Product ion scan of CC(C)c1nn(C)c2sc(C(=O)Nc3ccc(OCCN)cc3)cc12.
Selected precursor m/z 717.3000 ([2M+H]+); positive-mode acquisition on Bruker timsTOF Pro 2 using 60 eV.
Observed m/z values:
strong (>30%): 207.059 316.112
medium (5-30%): 181.080
weak (<5%): 139.031
